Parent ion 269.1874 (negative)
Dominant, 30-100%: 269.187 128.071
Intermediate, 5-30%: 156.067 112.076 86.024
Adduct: [M-H]-
Formula: C14H26N2O3
Fragments: 156.067 C7H10NO3-, 128.071 C6H10NO2-, 112.076 C6H10NO-, 86.024 C3H4NO2-
Smiles: CCCN(CC(=O)O)CC(=O)N1CC(C)CC(C)C1
Instrument: Bruker timsTOF Pro 2
Collision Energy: 20 eV
Ccs: 179.9
